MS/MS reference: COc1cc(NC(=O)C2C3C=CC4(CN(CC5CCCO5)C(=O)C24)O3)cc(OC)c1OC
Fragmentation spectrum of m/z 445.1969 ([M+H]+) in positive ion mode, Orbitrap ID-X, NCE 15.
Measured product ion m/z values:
Big peaks: 182.1176 / 262.1072 | Mid-size peaks: 81.0334 | Small peaks: 182.0811 / 264.0865
